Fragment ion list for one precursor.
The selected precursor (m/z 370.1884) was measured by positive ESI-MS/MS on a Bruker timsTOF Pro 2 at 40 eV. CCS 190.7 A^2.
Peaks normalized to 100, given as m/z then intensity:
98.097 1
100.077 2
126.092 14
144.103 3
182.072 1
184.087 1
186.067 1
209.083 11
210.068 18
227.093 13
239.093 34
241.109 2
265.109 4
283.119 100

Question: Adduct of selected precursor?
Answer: [M+H]+
Question: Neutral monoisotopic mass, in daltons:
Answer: 369.1801
Question: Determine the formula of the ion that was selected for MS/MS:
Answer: C19H24N5O3+
Question: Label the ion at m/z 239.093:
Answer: C13H11N4O+
Question: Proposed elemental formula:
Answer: C19H23N5O3
Question: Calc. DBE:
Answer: 11
Question: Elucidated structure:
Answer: Cc1nc2c(cnn2-c2ccccc2)c(=O)n1CC(O)CN1CCOCC1
